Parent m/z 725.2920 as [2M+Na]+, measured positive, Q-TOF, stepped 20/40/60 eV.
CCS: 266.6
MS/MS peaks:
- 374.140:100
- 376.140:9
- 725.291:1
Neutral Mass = 351.1504
Formula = C18H25NO4S
Fragments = 374.140 C18H25NNaO4S+
